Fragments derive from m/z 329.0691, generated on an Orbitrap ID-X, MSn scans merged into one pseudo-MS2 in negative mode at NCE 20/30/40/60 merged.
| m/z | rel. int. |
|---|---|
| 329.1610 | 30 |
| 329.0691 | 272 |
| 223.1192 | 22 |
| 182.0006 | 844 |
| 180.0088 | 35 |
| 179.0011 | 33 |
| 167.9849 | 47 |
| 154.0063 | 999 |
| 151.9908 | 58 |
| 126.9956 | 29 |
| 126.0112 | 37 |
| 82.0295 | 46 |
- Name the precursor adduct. [M-H]-
- Which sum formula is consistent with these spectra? C17H15ClN2O3
- To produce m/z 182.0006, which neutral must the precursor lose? C9H9NO
- Which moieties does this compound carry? amide; benzene ring; aryl chloride
- Putative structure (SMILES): CC(NC(=O)Cn1c(=O)oc2ccc(Cl)cc21)c1ccccc1
